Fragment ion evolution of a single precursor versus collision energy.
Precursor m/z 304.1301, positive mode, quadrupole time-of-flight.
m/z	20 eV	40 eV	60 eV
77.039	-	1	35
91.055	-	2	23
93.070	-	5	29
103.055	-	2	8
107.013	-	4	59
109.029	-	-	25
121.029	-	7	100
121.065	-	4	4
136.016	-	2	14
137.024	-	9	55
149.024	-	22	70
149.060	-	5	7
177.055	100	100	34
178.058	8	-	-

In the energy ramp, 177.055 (C10H9O3+) starts as the base peak and 121.029 (C7H5O2+) ends as it.
Precursor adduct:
[M+H]+
Dominant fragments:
177.055 C10H9O3+, 149.024 C8H5O3+, 137.024 C7H5O3+, 136.016 C5H2N3O2+, 121.029 C7H5O2+, 109.029 C6H5O2+, 107.013 C6H3O2+, 93.070 C7H9+
Determine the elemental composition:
C15H17N3O4
2D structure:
Cc1nc(CN(C)C(=O)c2ccc3c(c2)OCCCO3)no1
